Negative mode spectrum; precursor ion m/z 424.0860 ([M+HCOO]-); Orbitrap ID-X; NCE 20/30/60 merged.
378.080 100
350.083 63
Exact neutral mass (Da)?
379.0878
Formula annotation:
C21H17NO4S
Fragment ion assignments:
378.080 C21H16NO4S-
Putative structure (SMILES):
Cc1ccc(C(=O)Nc2cccc(C(=O)OCC(=O)c3cccs3)c2)cc1
